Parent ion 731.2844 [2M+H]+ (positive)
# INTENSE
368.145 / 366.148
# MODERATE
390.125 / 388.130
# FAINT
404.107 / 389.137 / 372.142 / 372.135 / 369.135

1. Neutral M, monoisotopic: 365.1394
2. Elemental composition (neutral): C19H24ClNO4
3. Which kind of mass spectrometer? Bruker timsTOF Pro 2
4. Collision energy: 20 eV
5. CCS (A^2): 263.8
